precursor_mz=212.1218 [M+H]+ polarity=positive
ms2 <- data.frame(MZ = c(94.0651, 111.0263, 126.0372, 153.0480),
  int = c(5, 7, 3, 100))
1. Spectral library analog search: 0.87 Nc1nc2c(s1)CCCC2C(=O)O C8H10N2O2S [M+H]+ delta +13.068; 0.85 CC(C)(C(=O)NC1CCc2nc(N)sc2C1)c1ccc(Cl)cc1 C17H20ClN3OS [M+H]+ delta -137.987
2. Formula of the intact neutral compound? C10H17N3S
3. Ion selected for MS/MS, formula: C10H18N3S+
4. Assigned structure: CCCNC1CCc2nc(N)sc2C1
5. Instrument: Orbitrap ID-X
6. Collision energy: NCE 30%
